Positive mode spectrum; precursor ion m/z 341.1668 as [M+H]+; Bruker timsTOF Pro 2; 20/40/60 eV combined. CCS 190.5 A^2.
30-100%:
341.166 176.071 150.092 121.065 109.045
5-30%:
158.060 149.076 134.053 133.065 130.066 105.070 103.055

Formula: C20H21FN2O2
Smiles: O=C(NC1CC(c2ccccc2F)C1)N1CCc2ccc(O)cc2C1
